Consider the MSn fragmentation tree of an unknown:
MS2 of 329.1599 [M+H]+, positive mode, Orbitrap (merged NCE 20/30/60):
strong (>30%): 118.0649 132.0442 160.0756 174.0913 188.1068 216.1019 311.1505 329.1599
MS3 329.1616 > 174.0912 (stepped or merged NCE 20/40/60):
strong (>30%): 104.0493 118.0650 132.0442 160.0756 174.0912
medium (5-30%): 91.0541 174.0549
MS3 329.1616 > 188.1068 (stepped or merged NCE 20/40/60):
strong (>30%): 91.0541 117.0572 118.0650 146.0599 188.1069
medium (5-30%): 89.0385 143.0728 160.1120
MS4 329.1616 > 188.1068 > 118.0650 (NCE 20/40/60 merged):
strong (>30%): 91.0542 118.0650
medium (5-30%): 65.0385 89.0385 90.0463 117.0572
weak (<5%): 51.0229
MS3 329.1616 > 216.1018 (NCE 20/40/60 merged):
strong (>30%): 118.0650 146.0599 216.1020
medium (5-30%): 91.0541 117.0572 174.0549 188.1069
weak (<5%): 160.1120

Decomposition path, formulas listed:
C17H21N4O3+ -(C6H9N3O2)-> C11H12NO+
C17H21N4O3+ -(C5H7N3O2)-> C12H14NO+ -(C4H6O)-> C8H8N+
C17H21N4O3+ -(C4H7N3O)-> C13H14NO2+
1. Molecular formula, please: C17H20N4O3
2. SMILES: CC(C)n1ccc2c(OCC(=O)NCc3nc(C)no3)cccc21
